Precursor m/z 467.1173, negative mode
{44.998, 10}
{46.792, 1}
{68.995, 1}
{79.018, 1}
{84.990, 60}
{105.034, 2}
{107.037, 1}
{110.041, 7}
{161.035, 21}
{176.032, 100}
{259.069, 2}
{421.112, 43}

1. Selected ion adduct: [M+HCOO]-
2. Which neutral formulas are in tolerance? C18H15FN10S (+1.2 ppm), C13H19FN6O9 (-1.6 ppm), C18H28Cl2N2O3S (-1.6 ppm), C19H17F3N4O4 (-2.6 ppm), C12H26N2O12S (-3.7 ppm); 119 CHNOPSFCl formulas within 5 ppm
3. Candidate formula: C19H17F3N4O4
4. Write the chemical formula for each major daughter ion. 421.112 C19H16F3N4O4-; 161.035 C8H5N2O2-; 84.990 CF3O-
5. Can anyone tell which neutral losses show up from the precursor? CH2O2 (formic acid from the adduct) to 421.112
6. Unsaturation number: 12
7. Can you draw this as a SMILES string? O=C(NCCCn1nc(-c2ccco2)ccc1=O)Nc1ccc(OC(F)(F)F)cc1
8. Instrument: Orbitrap ID-X
9. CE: NCE 15/20/60 merged
